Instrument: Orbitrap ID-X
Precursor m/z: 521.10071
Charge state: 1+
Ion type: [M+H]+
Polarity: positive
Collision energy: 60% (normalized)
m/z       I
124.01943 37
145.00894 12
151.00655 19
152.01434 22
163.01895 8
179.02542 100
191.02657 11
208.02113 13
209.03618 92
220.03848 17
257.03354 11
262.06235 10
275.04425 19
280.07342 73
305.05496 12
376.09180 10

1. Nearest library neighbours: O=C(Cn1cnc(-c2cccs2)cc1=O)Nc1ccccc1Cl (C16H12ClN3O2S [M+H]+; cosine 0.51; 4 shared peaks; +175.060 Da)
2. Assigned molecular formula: C21H18ClF5N4O4
3. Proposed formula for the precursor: C21H19ClF5N4O4+
4. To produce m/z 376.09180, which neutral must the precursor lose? C6H5ClFN
5. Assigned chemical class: Anilides
6. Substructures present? amide, alcohol, benzene ring, trifluoromethyl, aryl fluoride, aryl chloride
7. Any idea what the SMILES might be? CCn1c(CO)nn(-c2cc(OC(C)C(F)(F)F)c(C(=O)Nc3c(F)cccc3Cl)cc2F)c1=O
